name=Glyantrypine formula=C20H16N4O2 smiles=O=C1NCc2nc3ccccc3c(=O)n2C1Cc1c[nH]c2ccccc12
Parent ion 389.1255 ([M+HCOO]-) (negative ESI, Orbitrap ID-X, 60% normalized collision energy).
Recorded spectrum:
Masse 41.998 Int. 13 / Masse 44.998 Int. 25
Masse 145.040 Int. 100 / Masse 159.056 Int. 33
Masse 171.056 Int. 14 / Masse 172.051 Int. 70
Masse 199.038 Int. 14 / Masse 214.061 Int. 76
